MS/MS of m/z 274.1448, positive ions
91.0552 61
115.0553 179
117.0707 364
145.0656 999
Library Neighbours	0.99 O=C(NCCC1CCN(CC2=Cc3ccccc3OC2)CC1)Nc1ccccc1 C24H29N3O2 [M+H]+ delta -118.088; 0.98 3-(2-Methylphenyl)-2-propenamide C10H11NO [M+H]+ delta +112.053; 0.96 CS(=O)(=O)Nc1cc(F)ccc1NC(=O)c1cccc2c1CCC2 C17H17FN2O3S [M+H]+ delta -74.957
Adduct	[M+H]+
Neutral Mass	273.1365
Candidate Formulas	C16H19NO3 (+3.8 ppm), C11H19F4NO2 (+8.5 ppm), C11H17F2N5O (-9.5 ppm); 15 CHNOPSFCl formulas within 10 ppm
Formula	C16H19NO3
Diagnostic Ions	91.0552 = benzyl/tropylium
Smiles	CC1(C(=O)O)CCN(C(=O)c2ccc3c(c2)CCC3)C1
Instrument	Bruker timsTOF Pro 2
Collision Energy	40 eV
Ccs	166.1
